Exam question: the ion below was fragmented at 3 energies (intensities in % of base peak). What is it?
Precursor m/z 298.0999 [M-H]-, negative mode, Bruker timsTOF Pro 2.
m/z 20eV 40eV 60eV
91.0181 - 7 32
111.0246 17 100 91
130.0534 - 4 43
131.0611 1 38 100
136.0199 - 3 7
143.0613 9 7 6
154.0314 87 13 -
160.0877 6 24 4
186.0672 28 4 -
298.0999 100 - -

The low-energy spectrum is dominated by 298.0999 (C16H13FN3O2-), the high-energy spectrum by 131.0611 (C8H7N2-).
{"fragments": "186.0672 C10H8N3O-; 160.0877 C9H10N3-; 154.0314 C7H5FNO2-; 131.0611 C8H7N2-; 130.0534 C8H6N2-; 111.0246 C6H4FO-; 91.0181 C6H3O-", "formula": "C16H14FN3O2", "smiles": "O=C(NCCc1nc2ccccc2[nH]1)c1c(O)cccc1F"}
